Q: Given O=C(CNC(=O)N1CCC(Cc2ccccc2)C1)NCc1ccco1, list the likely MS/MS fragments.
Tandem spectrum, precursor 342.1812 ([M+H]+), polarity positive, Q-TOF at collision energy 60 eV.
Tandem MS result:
- 30-100%: 81.0337 [C5H5O+] 91.0551 [C7H7+] 117.0709 [C9H9+] 162.1290 [C11H16N+]
- 5-30%: 105.0713 [C8H9+] 115.0553 [C9H7+] 129.0707 [C10H9+] 130.0779 [C10H10+] 131.0856 [C10H11+] 145.1020 [C11H13+]
- 0-5%: 101.0342 [C3H5N2O2+] 116.0626 [C9H8+] 128.0641 [C10H8+] 143.0837
